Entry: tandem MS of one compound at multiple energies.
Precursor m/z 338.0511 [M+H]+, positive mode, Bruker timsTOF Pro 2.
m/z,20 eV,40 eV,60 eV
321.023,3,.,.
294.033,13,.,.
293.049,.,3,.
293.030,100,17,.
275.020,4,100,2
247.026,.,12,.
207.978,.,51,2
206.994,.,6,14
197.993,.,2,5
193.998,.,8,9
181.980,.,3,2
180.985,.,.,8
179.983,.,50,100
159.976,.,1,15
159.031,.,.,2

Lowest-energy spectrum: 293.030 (C11H9ClF3N2O2+) on top. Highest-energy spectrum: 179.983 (C6H2ClF3N+) on top.
1. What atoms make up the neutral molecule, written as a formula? C12H11ClF3N3O3
2. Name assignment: N-(3-carbamoyloxolan-3-yl)-3-chloro-5-(trifluoromethyl)pyridine-2-carboxamide
3. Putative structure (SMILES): c1(C(=O)NC2(C(N)=O)CCOC2)ncc(C(F)(F)F)cc1Cl
